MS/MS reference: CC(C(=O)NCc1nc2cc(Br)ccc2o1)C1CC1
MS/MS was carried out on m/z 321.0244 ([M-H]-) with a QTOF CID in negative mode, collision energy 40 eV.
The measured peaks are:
high (>30%):
78.919 [Br-], 195.940 [C7H3BrNO-]
mid (5-30%):
116.013 [C7H2NO-]
low (<5%):
185.957
